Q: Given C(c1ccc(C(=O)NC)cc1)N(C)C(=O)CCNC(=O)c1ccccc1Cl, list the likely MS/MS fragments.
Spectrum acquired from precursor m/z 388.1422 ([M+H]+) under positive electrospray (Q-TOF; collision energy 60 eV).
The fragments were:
DOMINANT (over 30%): 120.081 [C8H10N+]; 138.995 [C7H4ClO+]. INTERMEDIATE (5 to 30%): 111.000 [C6H4Cl+]; 148.076 [C9H10NO+]. MINOR (up to 5%): 75.023 [C6H3+]; 90.047 [C7H6+]; 91.054 [C7H7+]; 107.050 [C7H7O+]; 118.042; 119.074 [C8H9N+]; 156.021 [C7H7ClNO+].
CCS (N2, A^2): 180.8
